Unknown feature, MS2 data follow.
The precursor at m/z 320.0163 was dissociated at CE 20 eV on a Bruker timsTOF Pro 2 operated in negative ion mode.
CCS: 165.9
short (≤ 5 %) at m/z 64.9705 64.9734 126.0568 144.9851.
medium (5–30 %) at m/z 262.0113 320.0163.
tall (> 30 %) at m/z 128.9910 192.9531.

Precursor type [M-H]-; M(neutral) = 320.0163 + 1.0073 = 321.0236 Da.
Mass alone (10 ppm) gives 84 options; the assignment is C12H13ClFNO4S, error -0.6 ppm, RDBE 6.
Given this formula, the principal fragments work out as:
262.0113 C10H10ClFNO2S-, loss of C2H2O2
192.9531 C6H3ClFO2S-, loss of C6H9NO2
128.9910 C6H3ClF-, loss of C6H9NO4S
Substructure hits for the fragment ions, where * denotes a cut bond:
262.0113 *N(CC1CC1)S(=O)(=O)c1cc(F)ccc1Cl
192.9531 *S(=O)(=O)c1cc(F)ccc1Cl
128.9910 *c1cc(F)ccc1Cl
So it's O=C(O)CN(CC1CC1)S(=O)(=O)c1cc(F)ccc1Cl, which fits C12H13ClFNO4S.
